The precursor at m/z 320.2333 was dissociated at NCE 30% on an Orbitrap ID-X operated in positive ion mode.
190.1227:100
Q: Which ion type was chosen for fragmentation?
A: [M+H]+
Q: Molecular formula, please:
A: C18H29N3O2
Q: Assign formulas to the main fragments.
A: 190.1227 C12H16NO+
Q: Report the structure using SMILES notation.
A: COc1c(N)ccc2c1CCCC(N1CCN(CCO)CC1)C2
